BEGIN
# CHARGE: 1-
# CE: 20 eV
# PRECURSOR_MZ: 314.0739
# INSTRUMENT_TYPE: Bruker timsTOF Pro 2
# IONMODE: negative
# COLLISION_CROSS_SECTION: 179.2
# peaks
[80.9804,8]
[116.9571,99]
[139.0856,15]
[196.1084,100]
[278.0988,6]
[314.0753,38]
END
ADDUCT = [M-H]-
NEUTRAL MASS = 315.0808
FRAGMENTS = 278.0988 C13H16N3O2S-, 196.1084 C9H14N3O2-, 116.9571 C4H2ClS-, 80.9804 C4HS-
NEUTRAL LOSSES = ClH (hydrogen chloride) to 278.0988
FORMULA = C13H18ClN3O2S
GROUPS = amide, tertiary amine, piperidine, thiophene, aryl chloride
SMILES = CNC(=O)CN1CCC(NC(=O)c2ccc(Cl)s2)CC1
